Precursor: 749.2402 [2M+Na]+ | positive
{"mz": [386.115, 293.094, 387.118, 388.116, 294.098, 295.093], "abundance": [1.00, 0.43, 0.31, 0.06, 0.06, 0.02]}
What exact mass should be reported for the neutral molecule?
363.1253
Which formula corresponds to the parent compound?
C17H21N3O4S
Instrument:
Bruker timsTOF Pro 2
CE:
60 eV
Collision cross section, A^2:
272.1
